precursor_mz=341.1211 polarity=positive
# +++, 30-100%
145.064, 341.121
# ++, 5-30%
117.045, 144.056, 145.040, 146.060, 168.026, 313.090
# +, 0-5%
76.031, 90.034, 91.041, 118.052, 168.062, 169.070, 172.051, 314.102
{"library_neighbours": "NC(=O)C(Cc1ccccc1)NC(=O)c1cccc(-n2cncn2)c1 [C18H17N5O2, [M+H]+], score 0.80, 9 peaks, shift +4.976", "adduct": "[M+H]+", "formula": "C18H14F2N4O", "smiles": "O=C(c1cccc(-n2cncn2)c1)N1CCCc2cc(F)c(F)cc21", "instrument": "Bruker timsTOF Pro 2", "collision_energy": "20/40/60 eV combined", "ccs": "183.2"}
